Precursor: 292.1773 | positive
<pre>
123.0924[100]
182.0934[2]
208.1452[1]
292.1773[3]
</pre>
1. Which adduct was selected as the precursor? [M+H]+
2. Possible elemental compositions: C14H21N5O2 (+1.7 ppm), C11H22FN5O3 (-2.2 ppm), C12H26N3O3P (-4.0 ppm), C11H25N5O2S (-9.9 ppm); 9 CHNOPSFCl formulas within 10 ppm
3. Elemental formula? C14H21N5O2
4. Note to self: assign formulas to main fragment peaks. 123.0924 C7H11N2+
5. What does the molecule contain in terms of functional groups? tertiary amine; morpholine; pyrazole
6. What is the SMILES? CCc1nn(C)cc1CN1CCOCC1c1nc(C)no1
7. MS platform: Bruker timsTOF Pro 2
8. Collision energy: 20 eV
9. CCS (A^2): 164.3
